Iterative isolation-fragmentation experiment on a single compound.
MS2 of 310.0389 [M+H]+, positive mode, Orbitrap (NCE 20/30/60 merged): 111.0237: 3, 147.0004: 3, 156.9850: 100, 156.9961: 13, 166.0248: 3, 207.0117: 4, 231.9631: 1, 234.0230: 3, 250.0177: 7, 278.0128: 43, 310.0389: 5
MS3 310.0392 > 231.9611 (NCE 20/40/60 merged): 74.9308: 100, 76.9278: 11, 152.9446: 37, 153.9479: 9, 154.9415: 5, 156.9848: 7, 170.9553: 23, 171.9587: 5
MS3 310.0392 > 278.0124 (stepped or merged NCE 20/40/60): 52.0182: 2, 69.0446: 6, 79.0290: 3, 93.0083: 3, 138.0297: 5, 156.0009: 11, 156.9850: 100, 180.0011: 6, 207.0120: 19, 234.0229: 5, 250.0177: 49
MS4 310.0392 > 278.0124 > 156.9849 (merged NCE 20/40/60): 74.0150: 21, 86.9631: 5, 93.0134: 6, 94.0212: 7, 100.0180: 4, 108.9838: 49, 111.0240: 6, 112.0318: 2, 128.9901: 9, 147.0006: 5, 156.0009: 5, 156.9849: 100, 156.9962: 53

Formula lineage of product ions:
C13H10ClFN3O3+ -(CH4O)-> C12H6ClFN3O2+ -(C5H3N3O)-> C7H3ClFO+
formula	C13H9ClFN3O3
smiles	COC(=O)c1nccnc1NC(=O)c1cc(Cl)ccc1F
